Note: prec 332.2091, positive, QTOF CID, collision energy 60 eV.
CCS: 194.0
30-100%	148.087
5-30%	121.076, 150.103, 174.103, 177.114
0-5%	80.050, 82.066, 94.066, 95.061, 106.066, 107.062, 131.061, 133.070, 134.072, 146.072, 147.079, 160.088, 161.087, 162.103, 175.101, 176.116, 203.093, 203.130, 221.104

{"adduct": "[M+H]+", "fragments": "177.114 C9H13N4+; 174.103 C10H12N3+; 160.088 C9H10N3+; 150.103 C8H12N3+; 148.087 C8H10N3+; 121.076 C7H9N2+; 80.050 C5H6N+", "formula": "C17H25N5O2", "smiles": "CN1CCN(c2ncc3c(n2)CCN(C(=O)OC2CCC2)C3)CC1"}
